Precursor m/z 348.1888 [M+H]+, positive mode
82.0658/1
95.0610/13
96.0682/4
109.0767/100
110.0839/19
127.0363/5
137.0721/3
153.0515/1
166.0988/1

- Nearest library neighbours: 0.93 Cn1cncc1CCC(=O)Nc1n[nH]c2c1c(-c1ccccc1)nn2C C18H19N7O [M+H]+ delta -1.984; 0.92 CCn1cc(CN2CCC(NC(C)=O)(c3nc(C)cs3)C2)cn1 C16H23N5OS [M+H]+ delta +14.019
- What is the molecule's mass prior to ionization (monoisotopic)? 347.1809
- Which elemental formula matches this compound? C19H23F2N3O
- Which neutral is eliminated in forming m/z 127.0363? C12H19N3O
- Propose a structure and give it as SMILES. Cn1cncc1CCC(=O)NCC1(c2cccc(F)c2F)CCCC1
- Instrument: Bruker timsTOF Pro 2
- Which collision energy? 60 eV
- Collision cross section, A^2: 175.7
